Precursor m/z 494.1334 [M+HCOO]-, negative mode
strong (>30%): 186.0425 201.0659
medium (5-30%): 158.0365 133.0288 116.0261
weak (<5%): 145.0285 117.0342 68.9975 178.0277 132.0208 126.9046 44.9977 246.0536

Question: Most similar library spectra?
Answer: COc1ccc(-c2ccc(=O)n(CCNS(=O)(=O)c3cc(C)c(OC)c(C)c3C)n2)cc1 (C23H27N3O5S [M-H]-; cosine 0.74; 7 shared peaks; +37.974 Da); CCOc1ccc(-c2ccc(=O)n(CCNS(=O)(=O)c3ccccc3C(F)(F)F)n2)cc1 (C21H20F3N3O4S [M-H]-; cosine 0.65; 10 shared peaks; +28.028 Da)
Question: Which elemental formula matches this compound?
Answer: C22H19F4N3O3
Question: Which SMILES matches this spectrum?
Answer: COc1ccc(-c2ccc(=O)n(CCCC(=O)Nc3ccc(F)c(C(F)(F)F)c3)n2)cc1
Question: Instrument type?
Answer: Orbitrap ID-X
Question: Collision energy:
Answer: 60% (normalized)
